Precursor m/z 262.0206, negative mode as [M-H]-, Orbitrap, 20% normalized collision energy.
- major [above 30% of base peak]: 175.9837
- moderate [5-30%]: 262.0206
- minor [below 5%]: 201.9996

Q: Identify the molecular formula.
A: C9H13NO4S2
Q: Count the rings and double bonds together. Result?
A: 4
Q: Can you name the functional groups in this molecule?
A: carboxylic acid, sulfonamide, thiophene
Q: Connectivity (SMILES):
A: Cc1ccsc1S(=O)(=O)NC(C)CC(=O)O
